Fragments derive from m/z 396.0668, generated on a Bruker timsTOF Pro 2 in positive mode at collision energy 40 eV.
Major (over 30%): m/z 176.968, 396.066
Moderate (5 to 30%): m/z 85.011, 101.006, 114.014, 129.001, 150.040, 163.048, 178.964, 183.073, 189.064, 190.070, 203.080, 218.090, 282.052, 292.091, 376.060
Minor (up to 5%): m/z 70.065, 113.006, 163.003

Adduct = [M+H]+
Fragments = 376.060 C14H16F2N3O3S2+; 218.090 C9H11F3N3+; 189.064 C8H8F3N2+; 176.968 C5H5O3S2+; 129.001 C5H5O2S+
Formula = C14H16F3N3O3S2
Smiles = COc1ccsc1S(=O)(=O)NCC1CCc2nc(C(F)(F)F)cn2C1
